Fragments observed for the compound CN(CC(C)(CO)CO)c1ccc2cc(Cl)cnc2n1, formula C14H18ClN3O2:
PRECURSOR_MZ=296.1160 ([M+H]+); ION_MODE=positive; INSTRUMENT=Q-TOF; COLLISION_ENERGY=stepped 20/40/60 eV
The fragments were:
135.995 [3]
153.022 [3]
163.006 [20]
165.022 [4]
178.026 [8]
192.033 [8]
194.047 [34]
206.048 [41]
230.048 [5]
232.063 [3]
248.095 [3]
260.094 [6]
278.106 [28]
296.117 [100]
CCS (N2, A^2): 164.3
